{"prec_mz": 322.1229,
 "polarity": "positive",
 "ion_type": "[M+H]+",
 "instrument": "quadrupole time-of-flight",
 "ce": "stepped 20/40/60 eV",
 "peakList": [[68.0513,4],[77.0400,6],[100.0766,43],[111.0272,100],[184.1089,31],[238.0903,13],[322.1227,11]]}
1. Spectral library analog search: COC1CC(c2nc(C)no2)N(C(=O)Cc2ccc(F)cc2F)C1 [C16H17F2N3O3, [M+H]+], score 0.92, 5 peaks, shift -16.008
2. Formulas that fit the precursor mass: C15H19N3O3S (+2.8 ppm), C15H22ClF2NS (+8.3 ppm), C10H17F2N7OS (-8.4 ppm); 53 CHNOPSFCl formulas within 10 ppm
3. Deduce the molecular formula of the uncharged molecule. C15H19N3O3S
4. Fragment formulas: 238.0903 C12H16NO2S+, 184.1089 C8H14N3O2+, 111.0272 C6H7S+, 100.0766 C5H10NO+, 68.0513 C4H6N+
5. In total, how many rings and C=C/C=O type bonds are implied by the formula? 8
6. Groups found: amide; methoxy; pyrrolidine; thiophene
7. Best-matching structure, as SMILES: COC1CC(c2nc(C)no2)N(C(=O)C(C)c2ccsc2)C1
